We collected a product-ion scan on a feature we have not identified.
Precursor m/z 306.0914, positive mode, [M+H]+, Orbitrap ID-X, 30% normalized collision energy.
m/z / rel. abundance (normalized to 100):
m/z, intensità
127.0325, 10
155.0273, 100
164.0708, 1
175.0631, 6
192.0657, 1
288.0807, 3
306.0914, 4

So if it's [M+H]+, the molecule itself is 306.0914 - 1.0073 = 305.0841 Da.
Neutral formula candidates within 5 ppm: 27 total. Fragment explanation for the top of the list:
C11H16FN3O4S -1.4 ppm, 98%
C14H15N3O3S +2.3 ppm, 100%
C12H17FNO5P +4.2 ppm, 100%
Tie-break: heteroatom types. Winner C14H15N3O3S (+2.3 ppm, RDBE 9); runner-up C12H17FNO5P needs more element kinds.
Working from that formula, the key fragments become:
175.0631 C10H9NO2+, loss of C4H7N2OS
155.0273 C6H7N2OS+, loss of C8H9NO2
127.0325 C5H7N2S+, loss of C9H9NO3
In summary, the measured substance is Cn1ccnc1SCC(=O)Nc1ccc2c(c1)OCCO2, of composition C14H15N3O3S.
